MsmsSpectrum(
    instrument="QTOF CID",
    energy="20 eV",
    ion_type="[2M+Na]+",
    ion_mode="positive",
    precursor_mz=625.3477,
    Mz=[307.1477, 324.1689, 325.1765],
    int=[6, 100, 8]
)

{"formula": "C17H23N3O2", "fragments": "324.1689 C17H23N3NaO2+", "rdbe": "8"}
